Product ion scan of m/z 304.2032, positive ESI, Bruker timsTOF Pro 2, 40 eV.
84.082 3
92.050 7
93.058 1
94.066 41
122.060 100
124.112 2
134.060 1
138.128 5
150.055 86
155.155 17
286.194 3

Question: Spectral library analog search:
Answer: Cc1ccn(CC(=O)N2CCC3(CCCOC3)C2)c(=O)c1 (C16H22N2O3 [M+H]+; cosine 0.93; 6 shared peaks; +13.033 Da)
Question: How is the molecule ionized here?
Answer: [M+H]+
Question: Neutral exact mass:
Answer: 303.1947
Question: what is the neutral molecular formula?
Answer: C17H25N3O2
Question: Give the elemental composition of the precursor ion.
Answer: C17H26N3O2+
Question: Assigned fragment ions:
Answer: 155.155 C9H19N2+, 150.055 C8H8NO2+, 138.128 C9H16N+, 122.060 C7H8NO+, 94.066 C6H8N+, 92.050 C6H6N+
Question: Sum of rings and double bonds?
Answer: 7
Question: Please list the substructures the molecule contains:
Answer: amide, secondary amine, pyridine, piperidine, pyrrolidine
Question: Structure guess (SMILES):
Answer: Cc1ccn(CC(=O)N2CCCCC2C2CCNC2)c(=O)c1
